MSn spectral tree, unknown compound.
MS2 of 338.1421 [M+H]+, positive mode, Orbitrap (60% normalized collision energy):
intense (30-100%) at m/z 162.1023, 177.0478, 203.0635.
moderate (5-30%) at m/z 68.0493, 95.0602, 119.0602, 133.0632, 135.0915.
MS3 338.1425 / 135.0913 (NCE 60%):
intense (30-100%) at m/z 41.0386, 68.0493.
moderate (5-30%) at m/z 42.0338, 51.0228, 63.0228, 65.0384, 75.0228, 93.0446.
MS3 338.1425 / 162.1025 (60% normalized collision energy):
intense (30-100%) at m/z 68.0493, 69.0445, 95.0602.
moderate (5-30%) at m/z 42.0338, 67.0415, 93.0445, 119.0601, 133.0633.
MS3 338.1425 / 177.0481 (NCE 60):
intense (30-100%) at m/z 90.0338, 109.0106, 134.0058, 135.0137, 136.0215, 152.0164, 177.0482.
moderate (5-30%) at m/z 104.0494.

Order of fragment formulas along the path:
C18H20N5S+, minus C9H8N2S gives C9H12N3+
C18H20N5S+, minus C9H11N3 gives C9H9N2S+
Formula	C18H19N5S
Smiles	c1ccc2c(N3CCN(c4ccnc(C5CC5)n4)CC3)nsc2c1
